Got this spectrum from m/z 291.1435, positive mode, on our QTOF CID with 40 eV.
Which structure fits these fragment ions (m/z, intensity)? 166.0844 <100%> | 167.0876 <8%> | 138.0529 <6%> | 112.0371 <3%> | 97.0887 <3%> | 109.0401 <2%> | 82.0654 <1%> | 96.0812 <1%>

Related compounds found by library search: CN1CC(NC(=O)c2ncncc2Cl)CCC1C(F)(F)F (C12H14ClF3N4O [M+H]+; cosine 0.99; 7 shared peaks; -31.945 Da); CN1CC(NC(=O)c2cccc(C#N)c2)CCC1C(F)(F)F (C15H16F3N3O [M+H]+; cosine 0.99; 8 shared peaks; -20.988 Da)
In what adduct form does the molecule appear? [M+H]+
Mass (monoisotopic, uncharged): 290.1354
Formulas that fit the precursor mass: C12H17F3N4O (+2.7 ppm), C10H14N10O (+3.5 ppm), C15H16F2N4 (+6.6 ppm), C9H18N6O5 (+8.1 ppm); 21 CHNOPSFCl formulas within 10 ppm
Elemental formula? C12H17F3N4O
Elemental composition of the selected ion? C12H18F3N4O+
MS2 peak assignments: 166.0844 C7H11F3N+; 138.0529 C5H7F3N+; 112.0371 C3H5F3N+; 97.0887 C6H11N+
Structural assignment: O=C(NC1CCC(C(F)(F)F)N(C)C1)c1cc(C)n[nH]1
Which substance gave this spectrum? 3-methyl-N-[1-methyl-6-(trifluoromethyl)piperidin-3-yl]-1H-pyrazole-5-carboxamide
